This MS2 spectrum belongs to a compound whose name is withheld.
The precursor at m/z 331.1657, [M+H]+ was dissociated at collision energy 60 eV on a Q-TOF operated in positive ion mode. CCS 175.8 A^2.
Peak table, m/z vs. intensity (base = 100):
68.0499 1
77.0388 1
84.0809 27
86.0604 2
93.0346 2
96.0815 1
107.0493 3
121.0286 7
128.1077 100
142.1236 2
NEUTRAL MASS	330.1580
PRECURSOR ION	C18H23N2O4+
FRAGMENTS	128.1077 C7H14NO+; 84.0809 C5H10N+
FORMULA	C18H22N2O4
RDBE	9
GROUPS	amide, tertiary amine, benzene ring, morpholine
SMILES	CC(C)(CNC(=O)c1coc2ccccc2c1=O)N1CCOCC1
